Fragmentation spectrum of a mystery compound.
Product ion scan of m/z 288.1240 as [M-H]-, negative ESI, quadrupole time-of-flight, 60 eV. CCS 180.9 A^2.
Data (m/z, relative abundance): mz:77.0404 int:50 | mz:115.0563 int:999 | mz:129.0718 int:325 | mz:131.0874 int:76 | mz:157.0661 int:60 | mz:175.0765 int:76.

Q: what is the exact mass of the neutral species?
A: 289.1314
Q: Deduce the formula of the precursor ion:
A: C16H18NO4-
Q: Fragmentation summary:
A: 157.0661 C11H9O-; 131.0874 C10H11-; 129.0718 C10H9-; 115.0563 C9H7-; 77.0404 C6H5-
Q: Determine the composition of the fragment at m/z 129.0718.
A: C10H9-
Q: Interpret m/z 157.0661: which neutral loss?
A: C5H9NO3
Q: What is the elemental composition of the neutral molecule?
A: C16H19NO4
Q: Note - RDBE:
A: 8
Q: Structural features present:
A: carboxylic acid, amide, benzene ring, morpholine
Q: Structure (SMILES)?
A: Cc1ccccc1C1CC1C(=O)N1CCOCC1C(=O)O
Q: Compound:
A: 4-[2-(2-methylphenyl)cyclopropanecarbonyl]morpholine-3-carboxylic acid
